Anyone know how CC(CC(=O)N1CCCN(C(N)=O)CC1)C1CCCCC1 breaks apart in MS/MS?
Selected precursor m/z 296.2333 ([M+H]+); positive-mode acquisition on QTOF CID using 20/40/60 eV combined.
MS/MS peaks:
296.2337[13] = C16H30N3O2+, 253.2286[8] = C15H29N2O+,
144.1136[27] = C6H14N3O+, 135.1175[13] = C10H15+,
127.0871[21] = C6H11N2O+, 109.1016[8] = C8H13+,
101.1077[100] = C5H13N2+, 93.0702[6] = C7H9+
Collision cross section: 172.8
